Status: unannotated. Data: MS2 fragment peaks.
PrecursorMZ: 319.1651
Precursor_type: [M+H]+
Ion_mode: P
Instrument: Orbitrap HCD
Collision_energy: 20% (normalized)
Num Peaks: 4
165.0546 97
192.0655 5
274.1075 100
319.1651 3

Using [M+H]+, the arithmetic 319.1651 - 1.0073 gives 318.1578 Da for M.
There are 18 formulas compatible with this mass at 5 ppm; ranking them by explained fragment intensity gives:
C15H24F2N2OS +0.3 ppm, 100%
C17H22N2O4 -0.4 ppm, 100%
C8H24FN6O4P -0.8 ppm, 100%
C10H22N8O2S -2.6 ppm, 49%
Tied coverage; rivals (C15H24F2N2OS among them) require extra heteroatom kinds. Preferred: C17H22N2O4, -0.4 ppm, RDBE 8.
Product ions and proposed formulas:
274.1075 C15H16NO4+, loss of dimethylamine or ethylamine (C2H7N)
192.0655 C10H10NO3+, loss of C7H13NO
165.0546 C9H9O3+, loss of C8H14N2O
Matched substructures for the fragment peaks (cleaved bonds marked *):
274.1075 *C(CNC(=O)c1cc(OC)cc(OC)c1)c1ccco1
192.0655 *CNC(=O)c1cc(OC)cc(OC)c1
165.0546 *C(=O)c1cc(OC)cc(OC)c1
Annotation: COc1cc(OC)cc(C(=O)NCC(c2ccco2)N(C)C)c1, C17H22N2O4
